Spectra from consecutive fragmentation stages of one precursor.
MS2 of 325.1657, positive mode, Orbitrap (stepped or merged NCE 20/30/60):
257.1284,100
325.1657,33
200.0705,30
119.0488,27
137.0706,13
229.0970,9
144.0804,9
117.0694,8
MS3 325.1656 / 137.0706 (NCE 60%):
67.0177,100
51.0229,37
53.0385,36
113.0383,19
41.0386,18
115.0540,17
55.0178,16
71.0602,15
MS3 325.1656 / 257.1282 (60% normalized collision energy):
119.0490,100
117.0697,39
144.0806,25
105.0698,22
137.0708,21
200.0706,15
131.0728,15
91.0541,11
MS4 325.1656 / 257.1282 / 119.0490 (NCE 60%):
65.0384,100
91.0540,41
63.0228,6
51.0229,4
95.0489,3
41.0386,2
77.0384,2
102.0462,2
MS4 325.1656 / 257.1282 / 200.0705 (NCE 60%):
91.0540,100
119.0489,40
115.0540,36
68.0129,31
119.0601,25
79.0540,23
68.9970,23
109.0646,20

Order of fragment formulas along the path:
C18H21N4O2+, minus C11H12N2O gives C7H9N2O+
C18H21N4O2+, minus C3H4N2 gives C15H17N2O2+, minus C3H7N gives C12H10NO2+
Anyone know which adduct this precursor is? [M+H]+. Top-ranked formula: C18H20N4O2. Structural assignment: Cc1ccc(-c2cc(CC(=O)NCCCn3ccnc3)no2)cc1.
